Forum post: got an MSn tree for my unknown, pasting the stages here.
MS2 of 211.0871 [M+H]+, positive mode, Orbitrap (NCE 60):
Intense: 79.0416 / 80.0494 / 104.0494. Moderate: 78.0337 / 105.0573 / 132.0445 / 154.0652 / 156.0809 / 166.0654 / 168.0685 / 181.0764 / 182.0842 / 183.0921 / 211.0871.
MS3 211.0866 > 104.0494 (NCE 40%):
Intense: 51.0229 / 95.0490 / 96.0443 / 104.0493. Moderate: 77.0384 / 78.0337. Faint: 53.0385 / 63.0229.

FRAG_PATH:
C13H11N2O+ -(C6H5NO)-> C7H6N+
FORMULA: C13H10N2O
CLASS: Organic oxygen compounds > Organooxygen compounds > Carbonyl compounds
SMILES: O=C(C=Cc1cccnc1)c1ccncc1
